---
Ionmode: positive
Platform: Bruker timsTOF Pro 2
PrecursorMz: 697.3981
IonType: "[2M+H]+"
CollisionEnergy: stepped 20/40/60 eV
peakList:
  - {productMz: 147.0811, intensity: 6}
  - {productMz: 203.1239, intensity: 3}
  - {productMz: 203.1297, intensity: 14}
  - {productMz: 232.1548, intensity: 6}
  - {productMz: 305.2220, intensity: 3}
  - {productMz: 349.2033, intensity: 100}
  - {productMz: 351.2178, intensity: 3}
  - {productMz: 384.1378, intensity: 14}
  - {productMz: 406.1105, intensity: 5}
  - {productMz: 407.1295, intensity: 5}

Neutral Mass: 348.1950
Formula: C21H24N4O
Fragments: 349.2033 C21H25N4O+, 203.1297 C11H15N4+, 147.0811 C10H11O+
Rdbe: 12
Name: 5-({[(2R)-1-(4-phenylbutanoyl)pyrrolidin-2-yl]methyl}amino)pyridine-2-carbonitrile
Smiles: N#Cc1ccc(NCC2CCCN2C(=O)CCCc2ccccc2)cn1
